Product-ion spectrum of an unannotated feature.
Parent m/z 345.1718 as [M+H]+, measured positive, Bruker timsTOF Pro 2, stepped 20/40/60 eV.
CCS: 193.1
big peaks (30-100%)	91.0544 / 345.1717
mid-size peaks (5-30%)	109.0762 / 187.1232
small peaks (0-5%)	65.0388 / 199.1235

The [M+H]+ assignment implies a neutral mass of 345.1718 - 1.0073 = 344.1645 Da.
51 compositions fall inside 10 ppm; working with C21H20N4O (+2.4 ppm; RDBE 14).
Can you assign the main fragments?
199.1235 C13H15N2+, loss of C8H6N2O
187.1232 C12H15N2+, loss of C9H6N2O
109.0762 C6H9N2+, loss of C15H12N2O
91.0544 C7H7+, loss of C14H14N4O; benzyl/tropylium
Observed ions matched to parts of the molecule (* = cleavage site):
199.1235 *Cc1c(C)nn(Cc2ccccc2)c1C
187.1232 *c1c(C)nn(Cc2ccccc2)c1C
91.0544 *Cc1ccccc1
Structure: Cc1nn(Cc2ccccc2)c(C)c1CNC(=O)c1cccc(C#N)c1 (C21H20N4O).
